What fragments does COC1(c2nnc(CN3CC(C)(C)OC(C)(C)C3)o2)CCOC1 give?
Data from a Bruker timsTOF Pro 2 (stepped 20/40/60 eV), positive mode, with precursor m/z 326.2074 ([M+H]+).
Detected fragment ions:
Product m/z:
84.0808,98.0968,126.1282,138.1280,156.1390,254.1505,308.1964,326.2080
relative abundance:
12,5,16,2,100,9,2,17
assignment:
C5H10N+,C6H12N+,C8H16N+,C9H16N+,C9H18NO+,C12H20N3O3+,C16H26N3O3+,C16H28N3O4+
Collision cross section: 184.4
